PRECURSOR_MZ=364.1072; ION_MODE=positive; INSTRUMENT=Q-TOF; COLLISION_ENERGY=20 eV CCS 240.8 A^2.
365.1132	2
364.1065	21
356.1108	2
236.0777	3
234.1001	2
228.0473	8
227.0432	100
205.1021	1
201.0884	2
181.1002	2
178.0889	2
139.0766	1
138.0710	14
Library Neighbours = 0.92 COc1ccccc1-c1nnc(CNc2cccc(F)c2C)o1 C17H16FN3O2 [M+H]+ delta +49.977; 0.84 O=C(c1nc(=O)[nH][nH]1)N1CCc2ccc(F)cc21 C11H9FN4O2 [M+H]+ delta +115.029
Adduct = [M+Na]+
Candidate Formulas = C18H16FN3O3 (+1.2 ppm), C14H15N9S (+2.5 ppm), C7H19ClF3N7O3 (-3.0 ppm), C14H25Cl2NO4 (+5.6 ppm); 62 CHNOPSFCl formulas within 10 ppm
Formula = C18H16FN3O3
Smiles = Cc1cc(NCc2noc(C3COc4ccccc4O3)n2)ccc1F
